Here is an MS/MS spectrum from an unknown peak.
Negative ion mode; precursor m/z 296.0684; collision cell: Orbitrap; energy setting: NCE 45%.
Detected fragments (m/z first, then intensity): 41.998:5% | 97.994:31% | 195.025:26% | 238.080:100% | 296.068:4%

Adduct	[M-H]-
Formula	C13H13F2N3OS
Smiles	CCCNc1c(F)cc(C(=O)Nc2nccs2)cc1F
Name	3,5-difluoro-4-(propylamino)-N-(1,3-thiazol-2-yl)benzamide
